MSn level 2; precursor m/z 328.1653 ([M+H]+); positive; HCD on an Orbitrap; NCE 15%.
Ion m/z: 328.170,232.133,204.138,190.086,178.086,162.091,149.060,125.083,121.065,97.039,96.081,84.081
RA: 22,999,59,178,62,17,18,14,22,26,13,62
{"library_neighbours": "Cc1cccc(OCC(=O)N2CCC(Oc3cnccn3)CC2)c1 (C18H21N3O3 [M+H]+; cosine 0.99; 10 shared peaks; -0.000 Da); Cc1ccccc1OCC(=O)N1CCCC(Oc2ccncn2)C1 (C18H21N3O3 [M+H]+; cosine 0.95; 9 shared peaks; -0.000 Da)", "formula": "C18H21N3O3", "fragments": "232.133 C14H18NO2+; 204.138 C13H18NO+; 190.086 C11H12NO2+; 178.086 C10H12NO2+; 84.081 C5H10N+", "diagnostic_ions": "84.081 = tetrahydropyridinium (piperidine type)", "groups": "amide; benzene ring; piperidine", "smiles": "Cc1ccccc1OCC(=O)N1CCC(Oc2cccnn2)CC1"}
